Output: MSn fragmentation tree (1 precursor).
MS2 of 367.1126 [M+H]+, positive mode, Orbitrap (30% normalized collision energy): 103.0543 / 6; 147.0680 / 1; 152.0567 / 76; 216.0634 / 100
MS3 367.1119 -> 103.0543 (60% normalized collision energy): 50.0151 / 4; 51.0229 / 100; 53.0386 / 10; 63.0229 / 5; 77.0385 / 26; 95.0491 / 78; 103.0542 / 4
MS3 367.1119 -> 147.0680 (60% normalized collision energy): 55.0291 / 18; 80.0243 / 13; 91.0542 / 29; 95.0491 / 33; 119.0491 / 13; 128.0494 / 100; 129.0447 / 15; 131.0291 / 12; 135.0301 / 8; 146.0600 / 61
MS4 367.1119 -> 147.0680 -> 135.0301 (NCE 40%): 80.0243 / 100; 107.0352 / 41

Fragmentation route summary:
C15H14F3N6O2+ -(C7H7F3N6O2)-> C8H7+
Empirical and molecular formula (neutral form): C15H13F3N6O2. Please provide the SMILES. Nc1nc(OCc2ccc(CNC(=O)C(F)(F)F)cc2)c2[nH]cnc2n1.
